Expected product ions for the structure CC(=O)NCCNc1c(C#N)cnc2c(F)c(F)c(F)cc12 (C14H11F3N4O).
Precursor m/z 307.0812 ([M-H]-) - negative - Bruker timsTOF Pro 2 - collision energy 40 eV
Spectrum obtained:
#mass, Int., assignment
202.0225, 55, C10H2F2N3-
207.0182, 91, C10H2F3N2-
221.0341, 148, C11H4F3N2-
222.0288, 1000, C10H3F3N3-
233.0211, 168, 
234.0289, 220, C11H3F3N3-
235.0367, 163, 
265.0709, 63, C12H8F3N4-
